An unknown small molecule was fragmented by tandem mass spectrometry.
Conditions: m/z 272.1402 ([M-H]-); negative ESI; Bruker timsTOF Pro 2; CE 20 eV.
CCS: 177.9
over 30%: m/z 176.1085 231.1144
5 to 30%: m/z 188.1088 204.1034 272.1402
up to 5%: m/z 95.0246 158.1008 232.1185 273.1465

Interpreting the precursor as [M-H]- gives M = 272.1402 + 1.0073, i.e. 273.1475 Da.
Mass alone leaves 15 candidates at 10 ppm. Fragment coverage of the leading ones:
C15H19N3O2 -0.9 ppm, 95%
C7H21ClFN7O -2.0 ppm, 86%
C8H16FN9O +4.7 ppm, 34%
Chosen: C15H19N3O2. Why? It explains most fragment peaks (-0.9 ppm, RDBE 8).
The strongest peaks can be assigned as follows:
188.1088 C12H14NO-, loss of C3H4N2O
176.1085 C11H14NO-, loss of C4H4N2O
95.0246 C4H3N2O-, loss of C11H15NO
Bond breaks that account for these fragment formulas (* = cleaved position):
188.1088 *CNC(=O)c1ccc(C(C)(C)C)cc1
176.1085 *NC(=O)c1ccc(C(C)(C)C)cc1
95.0246 *Cc1nc(C)no1
Annotation: Cc1noc(CNC(=O)c2ccc(C(C)(C)C)cc2)n1, C15H19N3O2
